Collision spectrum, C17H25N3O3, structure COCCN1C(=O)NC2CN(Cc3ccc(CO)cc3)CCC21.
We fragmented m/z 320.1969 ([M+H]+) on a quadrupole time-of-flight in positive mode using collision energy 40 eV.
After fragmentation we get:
[77.040, 43] (C6H5+), [91.055, 49] (C7H7+), [93.070, 89] (C7H9+), [105.071, 37] (C8H9+), [121.065, 100] (C8H9O+), [132.081, 8] (C9H10N+), [168.114, 17] (C8H14N3O+), [302.187, 11] (C17H24N3O2+)
CCS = 174.5
